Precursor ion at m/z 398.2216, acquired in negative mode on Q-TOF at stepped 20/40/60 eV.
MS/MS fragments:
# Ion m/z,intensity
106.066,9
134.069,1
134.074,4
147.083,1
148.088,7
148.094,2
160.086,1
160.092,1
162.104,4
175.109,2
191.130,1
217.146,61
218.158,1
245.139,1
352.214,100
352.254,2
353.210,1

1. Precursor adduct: [M+HCOO]-
2. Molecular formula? C20H27N5O
3. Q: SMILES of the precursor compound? CC(C(=O)N(C)c1ccccc1)N1CCC(c2n[nH]c(C3CC3)n2)CC1
